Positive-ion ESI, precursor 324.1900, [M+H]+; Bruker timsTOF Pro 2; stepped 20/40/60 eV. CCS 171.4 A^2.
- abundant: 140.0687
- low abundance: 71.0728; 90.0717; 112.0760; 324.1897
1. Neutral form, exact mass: 323.1821
2. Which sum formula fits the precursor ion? C14H25F3N3O2+
3. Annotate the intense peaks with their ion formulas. 140.0687 C5H9F3N+
4. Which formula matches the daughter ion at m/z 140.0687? C5H9F3N+
5. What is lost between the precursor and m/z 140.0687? C9H16N2O2
6. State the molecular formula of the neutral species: C14H24F3N3O2
7. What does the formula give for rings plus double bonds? 3
8. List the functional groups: amide, lactam, tertiary amine, piperazine, trifluoromethyl
9. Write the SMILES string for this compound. CC(C)CC1C(=O)NCCN1C(=O)C(C)N(C)CC(F)(F)F
